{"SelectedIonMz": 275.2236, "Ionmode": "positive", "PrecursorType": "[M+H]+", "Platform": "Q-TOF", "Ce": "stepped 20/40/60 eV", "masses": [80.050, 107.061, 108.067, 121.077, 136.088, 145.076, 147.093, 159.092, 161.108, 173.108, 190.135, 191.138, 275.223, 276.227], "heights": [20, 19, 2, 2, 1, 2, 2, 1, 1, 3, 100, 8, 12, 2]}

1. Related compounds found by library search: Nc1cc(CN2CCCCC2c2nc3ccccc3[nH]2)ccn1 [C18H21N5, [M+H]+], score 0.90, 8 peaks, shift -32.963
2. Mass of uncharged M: 274.2157
3. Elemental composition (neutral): C16H26N4
4. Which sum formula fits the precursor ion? C16H27N4+
5. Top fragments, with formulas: 190.135 C11H16N3+, 107.061 C6H7N2+, 80.050 C5H6N+
6. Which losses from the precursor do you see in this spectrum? C5H11N (piperidine) to 190.135
7. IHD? 6
8. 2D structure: n1ccc(CN2CCCC(N3CCCCC3)C2)cc1N
